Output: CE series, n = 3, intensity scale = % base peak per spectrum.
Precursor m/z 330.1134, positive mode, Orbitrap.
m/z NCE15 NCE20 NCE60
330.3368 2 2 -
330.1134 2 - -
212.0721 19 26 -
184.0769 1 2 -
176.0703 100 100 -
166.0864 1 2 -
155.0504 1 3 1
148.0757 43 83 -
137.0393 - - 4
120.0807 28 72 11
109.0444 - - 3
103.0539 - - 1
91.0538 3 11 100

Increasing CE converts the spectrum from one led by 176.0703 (C10H10NO2+) to one led by 91.0538 (C7H7+).
{"adduct": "[M+H]+", "formula": "C18H16FNO4", "smiles": "O=C(Cc1ccccc1)NCC(=O)OCC(=O)c1ccc(F)cc1"}
